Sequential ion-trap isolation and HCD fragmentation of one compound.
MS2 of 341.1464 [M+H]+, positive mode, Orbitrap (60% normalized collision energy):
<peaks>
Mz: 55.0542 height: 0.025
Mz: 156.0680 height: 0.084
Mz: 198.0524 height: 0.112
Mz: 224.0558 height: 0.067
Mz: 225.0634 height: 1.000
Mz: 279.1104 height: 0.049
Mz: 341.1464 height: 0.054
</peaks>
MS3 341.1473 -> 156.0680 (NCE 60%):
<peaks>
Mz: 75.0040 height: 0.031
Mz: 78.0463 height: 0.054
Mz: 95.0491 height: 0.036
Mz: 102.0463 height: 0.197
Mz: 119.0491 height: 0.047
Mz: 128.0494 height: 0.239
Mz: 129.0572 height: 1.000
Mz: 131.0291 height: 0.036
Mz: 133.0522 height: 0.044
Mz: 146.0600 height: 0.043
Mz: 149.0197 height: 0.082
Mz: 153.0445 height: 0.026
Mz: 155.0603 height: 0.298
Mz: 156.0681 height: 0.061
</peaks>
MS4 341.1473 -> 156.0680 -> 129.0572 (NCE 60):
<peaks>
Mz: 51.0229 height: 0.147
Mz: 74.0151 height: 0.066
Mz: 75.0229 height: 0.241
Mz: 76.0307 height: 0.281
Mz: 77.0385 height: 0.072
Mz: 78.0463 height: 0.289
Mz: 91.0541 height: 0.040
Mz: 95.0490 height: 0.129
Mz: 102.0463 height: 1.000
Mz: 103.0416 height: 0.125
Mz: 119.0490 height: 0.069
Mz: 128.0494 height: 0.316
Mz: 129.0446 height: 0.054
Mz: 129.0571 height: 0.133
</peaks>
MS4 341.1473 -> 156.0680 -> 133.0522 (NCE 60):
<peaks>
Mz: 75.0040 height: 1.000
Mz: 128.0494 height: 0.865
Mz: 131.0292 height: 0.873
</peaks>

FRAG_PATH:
C17H20F3N2O2+ -(C7H12F3O2)-> C10H8N2+ -(CHN)-> C9H7N+
Write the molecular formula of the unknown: C17H19F3N2O2. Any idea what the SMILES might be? OCCOC1CCN(c2ccnc3cc(C(F)(F)F)ccc23)CC1.
